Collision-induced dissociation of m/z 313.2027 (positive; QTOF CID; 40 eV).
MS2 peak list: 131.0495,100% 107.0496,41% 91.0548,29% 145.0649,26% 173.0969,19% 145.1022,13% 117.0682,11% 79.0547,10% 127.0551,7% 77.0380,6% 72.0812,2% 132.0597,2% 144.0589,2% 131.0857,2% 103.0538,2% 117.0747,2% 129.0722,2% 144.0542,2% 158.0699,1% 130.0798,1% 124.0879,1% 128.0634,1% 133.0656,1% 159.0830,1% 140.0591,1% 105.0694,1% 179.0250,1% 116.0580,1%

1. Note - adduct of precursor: [M+H]+
2. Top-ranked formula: C18H24N4O
3. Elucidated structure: CC(CCn1cncn1)NC1CC2(CCC2)Oc2ccccc21
4. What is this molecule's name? N-[4-(1H-1,2,4-triazol-1-yl)butan-2-yl]-3,4-dihydrospiro[1-benzopyran-2,1'-cyclobutan]-4-amine
